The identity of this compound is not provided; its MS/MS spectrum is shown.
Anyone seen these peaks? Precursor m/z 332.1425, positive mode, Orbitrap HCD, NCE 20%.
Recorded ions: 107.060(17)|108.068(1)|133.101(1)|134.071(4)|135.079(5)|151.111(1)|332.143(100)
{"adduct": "[M+H]+", "formula": "C17H21N3O2S", "smiles": "c1ncnc2c1CN(S(=O)(=O)c1c(C)c(C)cc(C)c1C)CC2"}
